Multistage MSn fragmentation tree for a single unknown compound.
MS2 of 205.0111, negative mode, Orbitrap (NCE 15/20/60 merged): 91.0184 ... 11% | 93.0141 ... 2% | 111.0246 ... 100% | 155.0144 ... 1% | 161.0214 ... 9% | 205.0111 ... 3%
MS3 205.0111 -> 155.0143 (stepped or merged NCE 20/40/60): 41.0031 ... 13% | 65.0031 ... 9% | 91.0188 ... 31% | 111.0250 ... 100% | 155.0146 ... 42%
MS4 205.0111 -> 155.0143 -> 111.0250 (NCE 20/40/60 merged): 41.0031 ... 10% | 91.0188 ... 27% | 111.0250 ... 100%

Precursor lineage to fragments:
C8H4F3O3- -(CF2)-> C7H4FO3- -(CO2)-> C6H4FO-
Which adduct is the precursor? [M-H]-. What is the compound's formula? C8H5F3O3. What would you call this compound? 2-(difluoromethoxy)-4-fluorobenzoic acid. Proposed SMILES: O=C(O)c1ccc(F)cc1OC(F)F.
